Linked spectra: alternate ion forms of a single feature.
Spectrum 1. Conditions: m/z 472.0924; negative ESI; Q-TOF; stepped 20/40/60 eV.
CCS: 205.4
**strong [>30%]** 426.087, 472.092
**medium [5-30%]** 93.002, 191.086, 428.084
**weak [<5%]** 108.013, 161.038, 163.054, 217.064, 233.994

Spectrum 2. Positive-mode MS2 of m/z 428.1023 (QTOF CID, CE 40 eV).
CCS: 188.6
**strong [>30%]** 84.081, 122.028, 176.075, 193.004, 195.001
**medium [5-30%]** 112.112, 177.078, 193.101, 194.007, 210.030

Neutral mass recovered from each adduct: 427.0942 from 472.0924 as [M+HCOO]-, 427.0950 from 428.1023 as [M+H]+.
FORMULA: C16H21ClF3N3O3S
FRAGMENTS: from the [M+H]+ precursor, 176.075 C7H14NO2S+, 122.028 C3H8NO2S+, 84.081 C5H10N+
SMILES: CCS(=O)(=O)N1CCC(NC(=O)NCc2ccc(C(F)(F)F)cc2Cl)CC1
